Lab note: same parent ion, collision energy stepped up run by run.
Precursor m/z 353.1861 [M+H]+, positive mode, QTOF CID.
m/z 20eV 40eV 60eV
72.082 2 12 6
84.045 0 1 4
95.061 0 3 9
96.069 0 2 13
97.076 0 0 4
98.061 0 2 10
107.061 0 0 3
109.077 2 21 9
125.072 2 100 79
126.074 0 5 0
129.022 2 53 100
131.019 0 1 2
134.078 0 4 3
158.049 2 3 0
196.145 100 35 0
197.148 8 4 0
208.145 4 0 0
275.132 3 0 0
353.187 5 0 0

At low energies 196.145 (C10H18N3O+) dominates the spectrum; 129.022 (C5H6ClN2+) does so at high energies.
Q: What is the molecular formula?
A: C16H25ClN6O
Q: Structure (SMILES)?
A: CCN1CCOC(CNCc2c(Cl)cnn2C)C1c1cnn(C)c1
